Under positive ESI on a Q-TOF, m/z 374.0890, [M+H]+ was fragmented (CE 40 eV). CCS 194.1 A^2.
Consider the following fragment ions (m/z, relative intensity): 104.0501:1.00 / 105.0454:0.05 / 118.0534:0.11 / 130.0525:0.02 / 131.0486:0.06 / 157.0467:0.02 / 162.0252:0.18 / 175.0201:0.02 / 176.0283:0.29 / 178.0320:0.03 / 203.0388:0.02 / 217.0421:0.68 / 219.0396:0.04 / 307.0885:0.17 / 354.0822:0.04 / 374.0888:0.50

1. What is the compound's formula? C17H13F2N5OS
2. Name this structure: N-{[3-(difluoromethoxy)phenyl]methyl}-6-(pyridin-3-yl)imidazo[2,1-b][1,3,4]thiadiazol-2-amine
3. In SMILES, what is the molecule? FC(F)Oc1cccc(CNc2nn3cc(-c4cccnc4)nc3s2)c1
